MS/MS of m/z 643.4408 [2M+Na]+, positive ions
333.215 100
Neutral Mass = 310.2256
Formula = C17H30N2O3
Precursor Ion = C34H60N4NaO6+
Fragments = 333.215 C17H30N2NaO3+
Instrument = Bruker timsTOF Pro 2
Collision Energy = 40 eV
Ccs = 250.1
